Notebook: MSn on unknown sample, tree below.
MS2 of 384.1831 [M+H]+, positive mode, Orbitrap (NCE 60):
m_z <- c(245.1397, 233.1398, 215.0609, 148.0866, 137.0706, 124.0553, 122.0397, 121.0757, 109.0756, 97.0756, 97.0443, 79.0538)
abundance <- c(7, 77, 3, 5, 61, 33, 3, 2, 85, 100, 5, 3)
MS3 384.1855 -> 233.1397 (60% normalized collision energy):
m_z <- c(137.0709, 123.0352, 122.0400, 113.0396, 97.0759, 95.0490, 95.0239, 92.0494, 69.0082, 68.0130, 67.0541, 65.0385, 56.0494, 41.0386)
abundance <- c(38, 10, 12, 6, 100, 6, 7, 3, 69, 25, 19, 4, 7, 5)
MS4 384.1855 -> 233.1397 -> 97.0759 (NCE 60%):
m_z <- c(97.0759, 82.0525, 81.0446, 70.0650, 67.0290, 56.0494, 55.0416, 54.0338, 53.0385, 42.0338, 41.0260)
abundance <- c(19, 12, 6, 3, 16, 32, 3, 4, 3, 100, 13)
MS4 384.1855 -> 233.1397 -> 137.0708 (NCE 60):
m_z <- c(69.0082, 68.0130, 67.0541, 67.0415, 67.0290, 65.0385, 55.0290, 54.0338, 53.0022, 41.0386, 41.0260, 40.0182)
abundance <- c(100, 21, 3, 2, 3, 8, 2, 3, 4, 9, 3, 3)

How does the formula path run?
C20H23FN5O2+ -(C8H6FNO)-> C12H17N4O+ -(C7H8N2O)-> C5H9N2+
C20H23FN5O2+ -(C8H6FNO)-> C12H17N4O+ -(C5H8N2)-> C7H9N2O+
FORMULA	C20H22FN5O2
SMILES	CCCc1cc(=O)n(CC(=O)Nc2cccc(F)c2)c(-n2nc(C)cc2C)n1
